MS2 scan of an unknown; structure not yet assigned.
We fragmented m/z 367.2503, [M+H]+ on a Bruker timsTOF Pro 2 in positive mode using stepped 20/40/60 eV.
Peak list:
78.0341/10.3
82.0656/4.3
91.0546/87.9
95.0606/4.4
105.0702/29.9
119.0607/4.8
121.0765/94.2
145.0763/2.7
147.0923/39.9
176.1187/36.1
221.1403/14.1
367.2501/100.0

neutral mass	366.2420
precursor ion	C22H31N4O+
fragments	176.1187 C10H14N3+, 147.0923 C9H11N2+, 121.0765 C7H9N2+, 105.0702 C8H9+, 91.0546 C7H7+
diagnostic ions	91.0546 = benzyl/tropylium
formula	C22H30N4O
rdbe	10
groups	amide; tertiary amine; aniline nitrogen; benzene ring; pyridine; piperazine
smiles	c1(C(CC(C)C)NC(=O)CN2CCN(c3ccccn3)CC2)ccccc1
